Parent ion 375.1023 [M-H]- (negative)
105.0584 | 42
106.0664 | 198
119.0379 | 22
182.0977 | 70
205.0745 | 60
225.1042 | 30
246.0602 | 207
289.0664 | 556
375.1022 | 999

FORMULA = C18H20N2O5S
GROUPS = carboxylic acid, amide, aniline nitrogen, sulfonamide, benzene ring
SMILES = Cc1cccc(NS(=O)(=O)c2cccc(C(=O)NCC(C)C(=O)O)c2)c1
NAME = 2-methyl-3-({3-[(3-methylphenyl)sulfamoyl]phenyl}formamido)propanoic acid
INSTRUMENT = Bruker timsTOF Pro 2
COLLISION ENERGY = stepped 20/40/60 eV
CCS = 180.5
